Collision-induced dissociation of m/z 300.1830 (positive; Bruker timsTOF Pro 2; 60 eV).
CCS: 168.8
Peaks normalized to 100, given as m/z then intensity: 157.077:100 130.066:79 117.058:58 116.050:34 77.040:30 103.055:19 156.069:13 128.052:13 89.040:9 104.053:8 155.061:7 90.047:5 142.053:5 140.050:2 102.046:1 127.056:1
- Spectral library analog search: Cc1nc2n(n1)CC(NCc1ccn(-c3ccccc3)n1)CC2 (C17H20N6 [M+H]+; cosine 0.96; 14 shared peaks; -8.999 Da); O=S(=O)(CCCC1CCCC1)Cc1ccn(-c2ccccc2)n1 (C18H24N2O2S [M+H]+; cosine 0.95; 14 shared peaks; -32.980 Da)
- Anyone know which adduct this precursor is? [M+H]+
- What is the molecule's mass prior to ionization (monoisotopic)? 299.1746
- Formula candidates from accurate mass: C16H21N5O (+3.7 ppm), C10H23F2N5O3 (-3.9 ppm), C12H27ClFN3O2 (-6.2 ppm); 15 CHNOPSFCl formulas within 10 ppm
- Best-fit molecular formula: C16H21N5O
- SMILES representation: NC(=O)N1CCCN(Cc2ccn(-c3ccccc3)n2)CC1
